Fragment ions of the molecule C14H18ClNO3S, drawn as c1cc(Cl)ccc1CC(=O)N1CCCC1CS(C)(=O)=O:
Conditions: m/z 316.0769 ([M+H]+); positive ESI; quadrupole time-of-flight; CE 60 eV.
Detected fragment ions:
strong (>30%): 125.016 [C7H6Cl+]
medium (5-30%): 89.039 [C7H5+] 99.000 70.066 [C4H8N+] 95.017 [C2H7O2S+] 84.081 [C5H10N+]
weak (<5%): 90.047 [C7H6+] 164.075 [C6H14NO2S+]
